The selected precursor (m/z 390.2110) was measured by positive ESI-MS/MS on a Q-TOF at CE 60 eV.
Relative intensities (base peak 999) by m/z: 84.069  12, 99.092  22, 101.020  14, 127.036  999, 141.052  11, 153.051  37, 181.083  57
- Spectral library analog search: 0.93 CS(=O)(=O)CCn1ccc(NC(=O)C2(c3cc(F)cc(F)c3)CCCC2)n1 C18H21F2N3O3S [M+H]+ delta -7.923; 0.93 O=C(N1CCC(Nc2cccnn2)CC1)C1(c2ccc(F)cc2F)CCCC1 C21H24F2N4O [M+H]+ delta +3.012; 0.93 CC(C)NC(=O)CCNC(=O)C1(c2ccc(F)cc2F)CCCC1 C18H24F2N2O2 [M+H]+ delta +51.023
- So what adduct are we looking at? [M+H]+
- Which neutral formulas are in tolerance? C11H28FN7O7 (+0.8 ppm), C20H25F2N5O (+2.6 ppm), C15H32FNO9 (-6.1 ppm), C17H31F4NO2S (+6.6 ppm); 61 CHNOPSFCl formulas within 10 ppm
- State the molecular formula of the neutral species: C20H25F2N5O
- Composition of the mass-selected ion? C20H26F2N5O+
- Assigned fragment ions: 181.083 C11H11F2+; 153.051 C9H7F2+; 127.036 C7H5F2+
- What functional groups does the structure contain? amide, tertiary amine, benzene ring, piperazine, aryl fluoride
- Identify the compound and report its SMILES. Cc1nc(CN2CCN(C(=O)C3(c4cc(F)cc(F)c4)CCCC3)CC2)n[nH]1
